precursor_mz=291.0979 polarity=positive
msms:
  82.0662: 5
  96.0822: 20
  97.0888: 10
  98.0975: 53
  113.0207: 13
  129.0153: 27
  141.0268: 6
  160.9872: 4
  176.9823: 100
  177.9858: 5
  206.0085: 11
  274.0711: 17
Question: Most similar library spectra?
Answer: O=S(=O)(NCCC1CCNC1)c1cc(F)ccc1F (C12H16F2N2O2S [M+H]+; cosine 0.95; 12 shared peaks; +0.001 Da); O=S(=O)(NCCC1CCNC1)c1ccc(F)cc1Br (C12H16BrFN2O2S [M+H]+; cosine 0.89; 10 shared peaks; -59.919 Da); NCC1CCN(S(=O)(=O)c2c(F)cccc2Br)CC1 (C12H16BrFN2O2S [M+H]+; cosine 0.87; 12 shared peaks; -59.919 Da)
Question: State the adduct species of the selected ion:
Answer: [M+H]+
Question: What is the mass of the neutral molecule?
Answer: 290.0901
Question: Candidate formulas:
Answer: C12H16F2N2O2S (+2.0 ppm), C11H21ClF2O2S (-4.3 ppm), C14H15ClN4O (-9.7 ppm); 44 CHNOPSFCl formulas within 10 ppm
Question: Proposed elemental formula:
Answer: C12H16F2N2O2S
Question: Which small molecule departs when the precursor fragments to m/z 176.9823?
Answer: C6H14N2
Question: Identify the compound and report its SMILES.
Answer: O=S(=O)(NCCC1CCNC1)c1c(F)cccc1F
Question: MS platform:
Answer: Bruker timsTOF Pro 2
Question: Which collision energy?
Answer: 40 eV
Question: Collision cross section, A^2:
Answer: 160.5
